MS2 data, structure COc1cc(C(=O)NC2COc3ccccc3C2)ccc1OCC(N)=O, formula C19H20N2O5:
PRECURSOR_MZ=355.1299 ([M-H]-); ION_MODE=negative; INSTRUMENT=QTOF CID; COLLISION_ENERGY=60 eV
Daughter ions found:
93.035:18 C6H5O-; 106.043:47 C7H6O-; 107.014:49; 107.037:11; 107.051:19 C7H7O-; 108.022:29; 119.050:17 C8H7O-; 121.029:49 C7H5O2-; 122.038:38 C7H6O2-; 123.032:14; 133.016:19; 150.044:94; 151.028:100; 175.028:35; 176.059:20 C9H8N2O2-; 177.042:17 C9H7NO3-
